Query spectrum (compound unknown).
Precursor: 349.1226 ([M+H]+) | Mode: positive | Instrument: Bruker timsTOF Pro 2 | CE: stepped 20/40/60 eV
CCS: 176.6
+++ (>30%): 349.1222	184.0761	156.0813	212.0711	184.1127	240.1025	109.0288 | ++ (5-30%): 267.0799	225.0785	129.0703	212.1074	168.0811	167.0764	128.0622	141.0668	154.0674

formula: C17H20N2O4S
name: N,N-dimethyl-1-(3-methylfuran-2-carbonyl)-1,2,3,4-tetrahydroquinoline-7-sulfonamide
smiles: Cc1ccoc1C(=O)N1CCCc2ccc(S(=O)(=O)N(C)C)cc21
